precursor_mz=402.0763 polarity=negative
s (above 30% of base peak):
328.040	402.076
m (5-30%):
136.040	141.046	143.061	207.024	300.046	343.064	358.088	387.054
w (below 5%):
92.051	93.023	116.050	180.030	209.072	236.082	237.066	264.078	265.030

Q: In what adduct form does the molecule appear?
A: [M-H]-
Q: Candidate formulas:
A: C18H17N3O6S (-0.6 ppm), C15H21ClF3NO4S (+1.0 ppm), C11H21Cl2FN7O2P (-4.9 ppm); 196 CHNOPSFCl formulas within 10 ppm
Q: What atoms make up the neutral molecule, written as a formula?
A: C18H17N3O6S
Q: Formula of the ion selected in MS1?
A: C18H16N3O6S-
Q: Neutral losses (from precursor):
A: CO2 (carbon dioxide) to 358.088
Q: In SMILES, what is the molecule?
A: COc1cc(C(=O)O)cc(NS(=O)(=O)c2cnn(-c3ccccc3)c2)c1OC
Q: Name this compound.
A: 3,4-dimethoxy-5-(1-phenyl-1H-pyrazole-4-sulfonamido)benzoic acid
Q: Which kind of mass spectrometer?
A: Bruker timsTOF Pro 2
Q: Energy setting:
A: stepped 20/40/60 eV
Q: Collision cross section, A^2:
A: 191.8
